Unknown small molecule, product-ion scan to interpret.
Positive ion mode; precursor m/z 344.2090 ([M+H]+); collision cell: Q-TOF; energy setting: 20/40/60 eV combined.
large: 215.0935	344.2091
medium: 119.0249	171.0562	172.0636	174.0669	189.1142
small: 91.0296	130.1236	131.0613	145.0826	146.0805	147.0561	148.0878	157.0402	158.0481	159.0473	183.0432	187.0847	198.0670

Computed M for [M+H]+: 344.2090 - 1.0073 = 343.2017
28 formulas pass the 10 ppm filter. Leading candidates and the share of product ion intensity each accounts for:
C15H26FN5O3 -0.7 ppm, 96%
C16H30N3O3P -2.2 ppm, 90%
C18H25N5O2 +2.6 ppm, 99%
C13H26ClN9 +5.1 ppm, 92%
Top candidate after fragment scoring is C18H25N5O2 at +2.6 ppm with RDBE 9.
Identify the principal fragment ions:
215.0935 C11H11N4O+, loss of C7H15NO
189.1142 C10H13N4+, loss of C8H13NO2
174.0669 C9H8N3O+, loss of C9H18N2O
171.0562 C10H7N2O+, loss of C8H19N3O
148.0878 C8H10N3+, loss of C10H16N2O2
119.0249 C6H3N2O+, loss of C12H23N3O
Substructures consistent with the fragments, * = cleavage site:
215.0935 *C(=O)Nc1ccc(-n2nc(C)cc2C)nc1
189.1142 *Nc1ccc(-n2nc(C)cc2C)nc1
119.0249 *C(=O)Nc1ccc(*)nc1
So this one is 3-[6-(3,5-dimethyl-1H-pyrazol-1-yl)pyridin-3-yl]-1-[2-(oxan-2-yl)ethyl]urea, C18H25N5O2, with SMILES Cc1cc(C)n(-c2ccc(NC(=O)NCCC3CCCCO3)cn2)n1.
WARNING: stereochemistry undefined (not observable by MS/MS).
